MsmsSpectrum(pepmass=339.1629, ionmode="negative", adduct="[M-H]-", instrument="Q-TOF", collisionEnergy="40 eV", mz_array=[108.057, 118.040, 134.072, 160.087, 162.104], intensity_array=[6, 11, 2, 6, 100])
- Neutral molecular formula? C19H21FN4O
- SMILES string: O=C(Nc1cccnc1N1CCCC1)NC1CCc2cc(F)ccc21
- Can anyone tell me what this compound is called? 3-(5-fluoro-2,3-dihydro-1H-inden-1-yl)-1-[2-(pyrrolidin-1-yl)pyridin-3-yl]urea
